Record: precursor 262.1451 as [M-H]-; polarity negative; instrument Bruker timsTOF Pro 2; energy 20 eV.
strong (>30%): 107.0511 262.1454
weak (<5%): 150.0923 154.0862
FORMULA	C15H21NO3
GROUPS	carboxylic acid, tertiary amine, benzene ring, pyrrolidine
SMILES	Cc1cccc(OCCN2CCC(C)(C(=O)O)C2)c1
